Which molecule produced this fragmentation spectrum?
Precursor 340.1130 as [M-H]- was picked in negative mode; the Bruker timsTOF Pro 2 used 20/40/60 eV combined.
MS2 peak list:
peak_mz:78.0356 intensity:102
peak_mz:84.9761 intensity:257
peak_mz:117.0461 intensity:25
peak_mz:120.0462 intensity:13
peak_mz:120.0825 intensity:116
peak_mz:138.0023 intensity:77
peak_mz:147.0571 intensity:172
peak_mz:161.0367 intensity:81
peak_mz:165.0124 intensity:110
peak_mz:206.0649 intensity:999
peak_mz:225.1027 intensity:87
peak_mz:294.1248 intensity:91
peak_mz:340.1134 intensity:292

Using [M-H]-, the arithmetic 340.1130 + 1.0073 gives 341.1203 Da for M.
Taking C18H19N3O2S from the 64 candidates at 10 ppm (+1.4 ppm error, RDBE 11).
Sub-formulas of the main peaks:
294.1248 C17H16N3O2-, loss of CH2S
206.0649 C11H12NOS-, loss of C7H6N2O
165.0124 C7H5N2OS-, loss of C11H13NO
161.0367 C8H5N2O2-, loss of C10H13NS
147.0571 C8H7N2O-, loss of C10H11NOS
120.0825 C8H10N-, loss of C10H8N2O2S
84.9761 C3HOS-, loss of C15H17N3O
78.0356 C5H4N-, loss of C13H14N2O2S
Which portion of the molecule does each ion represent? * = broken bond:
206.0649 *SCC(*)C(=O)Nc1ccc(C)cc1C
165.0124 *SCN(*)C(=O)c1cccnc1
120.0825 *Nc1ccc(C)cc1C
78.0356 *c1cccnc1
Structure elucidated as Cc1ccc(NC(=O)C2CSCN2C(=O)c2cccnc2)c(C)c1; its formula is C18H19N3O2S.
Stereochemistry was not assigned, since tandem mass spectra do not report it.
